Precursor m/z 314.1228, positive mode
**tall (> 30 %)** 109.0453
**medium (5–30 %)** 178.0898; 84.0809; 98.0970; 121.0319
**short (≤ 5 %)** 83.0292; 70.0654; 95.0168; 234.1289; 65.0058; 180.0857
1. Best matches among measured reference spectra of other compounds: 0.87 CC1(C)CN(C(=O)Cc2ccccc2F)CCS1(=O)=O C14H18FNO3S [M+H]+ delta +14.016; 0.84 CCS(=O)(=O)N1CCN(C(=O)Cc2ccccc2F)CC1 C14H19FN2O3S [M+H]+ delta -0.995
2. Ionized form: [M+H]+
3. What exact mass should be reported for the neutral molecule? 313.1148
4. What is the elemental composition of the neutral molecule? C15H20FNO3S
5. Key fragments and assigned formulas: 178.0898 C7H16NO2S+; 121.0319 C4H9O2S+; 109.0453 C7H6F+; 98.0970 C6H12N+; 84.0809 C5H10N+
6. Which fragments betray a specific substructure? 109.0453 = fluorobenzyl
7. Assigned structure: O=S(C)(=O)CC(C)N(C(=O)Cc1cccc(F)c1)C1CC1
8. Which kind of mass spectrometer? Bruker timsTOF Pro 2
9. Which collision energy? 40 eV
10. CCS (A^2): 166.4
